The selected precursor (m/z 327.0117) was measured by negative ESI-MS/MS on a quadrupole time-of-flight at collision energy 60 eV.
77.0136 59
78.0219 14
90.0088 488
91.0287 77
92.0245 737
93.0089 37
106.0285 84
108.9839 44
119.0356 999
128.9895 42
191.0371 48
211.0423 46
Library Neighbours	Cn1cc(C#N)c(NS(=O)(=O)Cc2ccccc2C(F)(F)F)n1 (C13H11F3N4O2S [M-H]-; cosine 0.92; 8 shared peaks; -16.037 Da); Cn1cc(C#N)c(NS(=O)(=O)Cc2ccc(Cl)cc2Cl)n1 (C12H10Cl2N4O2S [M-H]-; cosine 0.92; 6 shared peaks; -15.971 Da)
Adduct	[M-H]-
Formula	C12H10ClFN4O2S
Fragments	119.0356 C5H3N4-, 92.0245 C4H2N3-, 90.0088 C4N3-
Groups	nitrile; sulfonamide; benzene ring; pyrazole; aryl fluoride; aryl chloride
Smiles	Cn1cc(C#N)c(NS(=O)(=O)Cc2ccc(Cl)c(F)c2)n1
Name	1-(4-chloro-3-fluorophenyl)-N-(4-cyano-1-methyl-1H-pyrazol-3-yl)methanesulfonamide
